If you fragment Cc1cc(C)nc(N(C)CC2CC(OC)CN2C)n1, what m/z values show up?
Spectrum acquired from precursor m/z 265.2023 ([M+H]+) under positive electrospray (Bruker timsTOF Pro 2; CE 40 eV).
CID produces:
#Peak m/z | Intensity [%]
68.0497 | 7
79.0543 | 7
80.0496 | 7
81.0574 | 19
82.0653 | 7
84.0808 | 6
85.0649 | 9
94.0655 | 21
96.0813 | 85
100.0760 | 7
113.0842 | 4
128.1076 | 100
